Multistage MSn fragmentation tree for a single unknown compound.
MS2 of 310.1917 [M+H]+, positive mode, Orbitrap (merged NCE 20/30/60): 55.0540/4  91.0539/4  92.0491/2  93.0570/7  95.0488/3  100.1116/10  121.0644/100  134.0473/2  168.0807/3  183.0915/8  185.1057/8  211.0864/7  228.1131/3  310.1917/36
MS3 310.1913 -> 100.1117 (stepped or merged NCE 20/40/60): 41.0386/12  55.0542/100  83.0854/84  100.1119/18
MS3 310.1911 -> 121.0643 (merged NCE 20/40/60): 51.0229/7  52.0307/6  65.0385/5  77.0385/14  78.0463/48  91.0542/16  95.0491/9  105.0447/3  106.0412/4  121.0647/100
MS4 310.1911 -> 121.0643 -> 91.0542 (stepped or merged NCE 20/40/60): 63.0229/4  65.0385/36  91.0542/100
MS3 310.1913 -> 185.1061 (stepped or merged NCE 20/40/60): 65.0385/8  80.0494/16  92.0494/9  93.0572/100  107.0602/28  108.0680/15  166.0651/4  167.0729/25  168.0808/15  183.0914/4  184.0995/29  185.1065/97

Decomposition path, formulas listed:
C19H24N3O+ -(C13H10N2O)-> C6H14N+
C19H24N3O+ -(C7H11NO)-> C12H13N2+
{"formula": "C19H23N3O", "smiles": "O=C(Nc1ccc(Nc2ccccc2)cc1)NC1CCCCC1"}
